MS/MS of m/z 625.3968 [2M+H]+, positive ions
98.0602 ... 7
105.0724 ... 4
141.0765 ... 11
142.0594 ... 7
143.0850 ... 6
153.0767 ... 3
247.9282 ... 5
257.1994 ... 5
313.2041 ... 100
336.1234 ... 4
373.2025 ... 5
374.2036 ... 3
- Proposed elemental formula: C18H24N4O
- Give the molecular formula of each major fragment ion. 313.2041 C18H25N4O+; 153.0767 C6H9N4O+; 143.0850 C11H11+; 141.0765 C5H9N4O+
- Library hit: 1-(1,5-dimethyl-1H-1,2,3-triazole-4-carbonyl)-4,4-dimethyl-3-phenylpiperidine
- Structure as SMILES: Cc1c(C(=O)N2CCC(C)(C)C(c3ccccc3)C2)nnn1C
- Instrument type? Bruker timsTOF Pro 2
- Energy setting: stepped 20/40/60 eV
- CCS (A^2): 241.6
